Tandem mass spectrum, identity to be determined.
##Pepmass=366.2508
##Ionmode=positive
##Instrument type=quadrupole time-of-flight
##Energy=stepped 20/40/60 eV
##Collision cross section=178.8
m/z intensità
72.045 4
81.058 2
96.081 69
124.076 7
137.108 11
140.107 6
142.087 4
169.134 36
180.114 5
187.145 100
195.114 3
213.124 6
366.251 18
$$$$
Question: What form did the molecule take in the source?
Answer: [M+H]+
Question: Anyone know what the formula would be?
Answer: C18H31N5O3
Question: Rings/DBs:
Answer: 6
Question: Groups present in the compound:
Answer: amide; alcohol; urea; piperidine; pyrazole
Question: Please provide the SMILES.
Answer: Cc1nn(C)c(C)c1CCNC(=O)N1CCCC(O)(CC(=O)N(C)C)C1
